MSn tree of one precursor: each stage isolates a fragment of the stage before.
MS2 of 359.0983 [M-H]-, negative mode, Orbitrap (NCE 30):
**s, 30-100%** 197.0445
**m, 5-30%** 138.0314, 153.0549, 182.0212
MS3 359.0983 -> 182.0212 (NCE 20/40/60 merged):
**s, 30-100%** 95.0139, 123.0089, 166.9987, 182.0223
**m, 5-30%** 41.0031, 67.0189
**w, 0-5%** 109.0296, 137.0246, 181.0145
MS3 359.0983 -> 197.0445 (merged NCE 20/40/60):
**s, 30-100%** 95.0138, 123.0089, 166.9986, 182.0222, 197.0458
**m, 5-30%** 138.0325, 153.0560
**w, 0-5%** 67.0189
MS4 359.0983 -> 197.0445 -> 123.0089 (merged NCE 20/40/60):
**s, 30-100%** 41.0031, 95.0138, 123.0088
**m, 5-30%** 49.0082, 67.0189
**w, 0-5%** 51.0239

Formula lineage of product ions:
C15H19O10- -(C7H13O5)-> C8H6O5-
C15H19O10- -(C6H10O5)-> C9H9O5- -(C3H6O2)-> C6H3O3-
What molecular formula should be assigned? C15H20O10. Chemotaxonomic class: Tannins. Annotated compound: Glucosyringic acid. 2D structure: COc1cc(C(=O)O)cc(OC)c1OC1OC(CO)C(O)C(O)C1O.
